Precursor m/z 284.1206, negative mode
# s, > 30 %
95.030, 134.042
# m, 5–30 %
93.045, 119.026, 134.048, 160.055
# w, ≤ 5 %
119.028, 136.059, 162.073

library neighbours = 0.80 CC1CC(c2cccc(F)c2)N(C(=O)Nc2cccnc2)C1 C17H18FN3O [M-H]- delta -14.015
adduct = [M-H]-
formula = C16H16FN3O
fragments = 134.048 C7H6N2O-, 134.042 C8H5FN-, 119.026 C6H3N2O-, 95.030 C6H4F-, 93.045 C5H5N2-
groups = urea, benzene ring, pyridine, pyrrolidine, aryl fluoride
smiles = O=C(Nc1cccnc1)N1CCCC1c1ccc(F)cc1
name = 2-(4-fluorophenyl)-N-(pyridin-3-yl)pyrrolidine-1-carboxamide
instrument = Bruker timsTOF Pro 2
collision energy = 60 eV
ccs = 169.8
